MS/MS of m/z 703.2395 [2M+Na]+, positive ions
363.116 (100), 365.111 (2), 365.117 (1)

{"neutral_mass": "340.1257", "formula": "C16H21FN2O3S", "rdbe": "7", "instrument": "Bruker timsTOF Pro 2", "collision_energy": "20/40/60 eV combined", "ccs": "241.0"}
